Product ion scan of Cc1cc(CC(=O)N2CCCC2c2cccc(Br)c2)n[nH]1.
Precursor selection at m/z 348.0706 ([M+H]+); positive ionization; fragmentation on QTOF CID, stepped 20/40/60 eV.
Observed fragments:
95.0610/69|115.0549/9|123.0562/35|128.0623/4|129.0703/31|130.0781/51|208.9965/14|226.0233/19|330.0603/4|348.0711/100
Ion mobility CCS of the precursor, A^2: 174.6
